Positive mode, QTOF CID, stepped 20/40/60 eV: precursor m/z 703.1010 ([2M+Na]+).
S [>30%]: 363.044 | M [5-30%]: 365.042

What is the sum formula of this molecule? C14H16N2O4S2. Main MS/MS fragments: 363.044 C14H16N2NaO4S2+.
